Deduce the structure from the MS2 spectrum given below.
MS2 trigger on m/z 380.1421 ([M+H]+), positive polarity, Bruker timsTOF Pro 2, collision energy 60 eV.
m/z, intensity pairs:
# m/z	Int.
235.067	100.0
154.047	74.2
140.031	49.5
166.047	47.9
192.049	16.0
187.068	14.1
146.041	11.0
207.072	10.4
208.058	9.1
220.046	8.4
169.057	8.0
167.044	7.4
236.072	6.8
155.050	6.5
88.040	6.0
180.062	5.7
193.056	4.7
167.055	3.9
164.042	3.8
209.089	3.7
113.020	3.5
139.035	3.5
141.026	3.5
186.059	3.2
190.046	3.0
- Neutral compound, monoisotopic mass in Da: 379.1344
- Best-matching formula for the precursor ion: C18H20F2N3O4+
- Annotated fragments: 235.067 C12H9F2N2O+; 220.046 C11H6F2N2O+; 209.089 C11H11F2N2+; 207.072 C11H9F2N2+; 88.040 C3H6NO2+
- Fragment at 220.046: C11H6F2N2O+
- From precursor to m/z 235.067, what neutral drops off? C6H11NO3
- Assigned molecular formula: C18H19F2N3O4
- Rings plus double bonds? 10
- Substructure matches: carboxylic acid; amide; benzene ring; morpholine; pyrazole; aryl fluoride
- Please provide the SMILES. Cc1nn(-c2ccc(F)cc2F)c(C)c1C(=O)N1CCOC(CC(=O)O)C1
- What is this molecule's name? 2-{4-[1-(2,4-difluorophenyl)-3,5-dimethyl-1H-pyrazole-4-carbonyl]morpholin-2-yl}acetic acid
